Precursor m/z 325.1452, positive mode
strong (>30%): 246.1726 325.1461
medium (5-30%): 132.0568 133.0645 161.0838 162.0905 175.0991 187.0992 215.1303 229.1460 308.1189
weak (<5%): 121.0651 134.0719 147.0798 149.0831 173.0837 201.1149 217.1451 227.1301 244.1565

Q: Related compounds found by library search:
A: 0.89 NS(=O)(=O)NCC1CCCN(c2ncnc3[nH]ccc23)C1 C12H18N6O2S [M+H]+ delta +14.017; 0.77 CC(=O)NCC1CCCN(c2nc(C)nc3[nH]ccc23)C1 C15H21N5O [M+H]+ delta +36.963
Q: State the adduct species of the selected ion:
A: [M+H]+
Q: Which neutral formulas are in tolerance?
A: C21H16N4 (+1.3 ppm), C10H18F6N4O (-1.7 ppm), C13H20N6O2S (+3.3 ppm); 47 CHNOPSFCl formulas within 10 ppm
Q: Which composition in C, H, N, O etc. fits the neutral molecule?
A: C13H20N6O2S
Q: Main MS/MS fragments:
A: 308.1189 C13H18N5O2S+, 246.1726 C13H20N5+, 229.1460 C13H17N4+, 215.1303 C12H15N4+, 187.0992 C10H11N4+, 175.0991 C9H11N4+, 161.0838 C8H9N4+, 132.0568 C7H6N3+
Q: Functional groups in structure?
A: sulfonamide, piperidine, pyrimidine
Q: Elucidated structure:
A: Cc1nc(N2CCCC(CNS(N)(=O)=O)C2)c2cc[nH]c2n1
Q: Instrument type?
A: Bruker timsTOF Pro 2
Q: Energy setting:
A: 20/40/60 eV combined
Q: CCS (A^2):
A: 169.5
